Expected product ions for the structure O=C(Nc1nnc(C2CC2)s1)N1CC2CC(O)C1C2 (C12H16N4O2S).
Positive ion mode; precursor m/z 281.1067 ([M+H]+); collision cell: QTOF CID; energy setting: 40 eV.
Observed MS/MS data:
68.050 (3), 69.009 (3), 77.039 (11), 79.055 (34), 94.066 (8), 96.045 (6), 96.082 (3), 97.065 (14), 100.022 (3), 114.092 (11), 122.061 (16), 125.018 (6), 140.072 (7), 142.045 (4), 168.024 (100), 170.020 (6)
CCS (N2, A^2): 166.6
